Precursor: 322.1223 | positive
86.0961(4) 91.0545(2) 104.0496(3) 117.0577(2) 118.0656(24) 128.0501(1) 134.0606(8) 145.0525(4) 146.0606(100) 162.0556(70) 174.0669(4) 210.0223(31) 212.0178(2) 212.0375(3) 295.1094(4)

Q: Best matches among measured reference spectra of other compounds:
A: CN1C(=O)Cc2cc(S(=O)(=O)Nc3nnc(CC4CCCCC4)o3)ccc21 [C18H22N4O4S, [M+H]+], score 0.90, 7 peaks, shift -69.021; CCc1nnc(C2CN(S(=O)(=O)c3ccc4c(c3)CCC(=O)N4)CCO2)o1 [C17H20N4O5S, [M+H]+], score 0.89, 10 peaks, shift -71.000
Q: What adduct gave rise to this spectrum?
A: [M+H]+
Q: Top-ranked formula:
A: C15H19N3O3S
Q: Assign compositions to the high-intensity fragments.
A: 210.0223 C9H8NO3S+; 146.0606 C9H8NO+; 145.0525 C9H7NO+; 134.0606 C8H8NO+; 118.0656 C8H8N+
Q: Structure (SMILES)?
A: CC(C)(C)C(C#N)NS(=O)(=O)c1ccc2c(c1)CCC(=O)N2
Q: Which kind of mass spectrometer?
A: Bruker timsTOF Pro 2
Q: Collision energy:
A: 40 eV
Q: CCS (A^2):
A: 182.6
